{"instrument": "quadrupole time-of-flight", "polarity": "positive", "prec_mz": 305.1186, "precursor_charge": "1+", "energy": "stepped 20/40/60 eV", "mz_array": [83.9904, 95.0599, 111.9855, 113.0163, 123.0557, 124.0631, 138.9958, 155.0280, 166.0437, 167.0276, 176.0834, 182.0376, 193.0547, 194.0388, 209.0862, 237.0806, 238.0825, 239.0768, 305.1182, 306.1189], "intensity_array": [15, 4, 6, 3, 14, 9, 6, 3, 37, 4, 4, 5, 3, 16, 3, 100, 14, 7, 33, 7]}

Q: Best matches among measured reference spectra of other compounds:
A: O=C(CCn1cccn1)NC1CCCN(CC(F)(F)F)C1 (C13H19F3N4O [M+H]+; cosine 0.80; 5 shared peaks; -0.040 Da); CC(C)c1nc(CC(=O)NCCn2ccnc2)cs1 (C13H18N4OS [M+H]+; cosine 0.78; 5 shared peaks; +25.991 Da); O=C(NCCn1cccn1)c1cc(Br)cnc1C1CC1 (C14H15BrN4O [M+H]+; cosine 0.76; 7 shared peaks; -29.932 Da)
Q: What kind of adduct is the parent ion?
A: [M+H]+
Q: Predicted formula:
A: C13H16N6OS
Q: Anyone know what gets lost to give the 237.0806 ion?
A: C3H4N2
Q: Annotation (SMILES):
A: C(CNCc1cc(=O)n2nc(CC)sc2n1)n1cccn1
Q: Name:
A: 2-ethyl-7-({[2-(1H-pyrazol-1-yl)ethyl]amino}methyl)-5H-[1,3,4]thiadiazolo[3,2-a]pyrimidin-5-one
